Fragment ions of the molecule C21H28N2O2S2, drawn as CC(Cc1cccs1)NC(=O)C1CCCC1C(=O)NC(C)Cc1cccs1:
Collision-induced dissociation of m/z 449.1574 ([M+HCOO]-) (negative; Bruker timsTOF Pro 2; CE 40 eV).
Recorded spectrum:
dominant [>30%]: 137.072 [C7H9N2O-] / 155.082 [C7H11N2O2-] / 234.059 [C12H12NO2S-] / 262.091 [C14H16NO2S-] / 279.117 [C14H19N2O2S-]. intermediate [5-30%]: 97.011 [C5H5S-] / 110.024 / 138.056 [C7H8NO2-] / 181.098 [C9H13N2O2-] / 244.079 [C14H14NOS-] / 261.106 [C14H17N2OS-] / 403.151 [C21H27N2O2S2-].
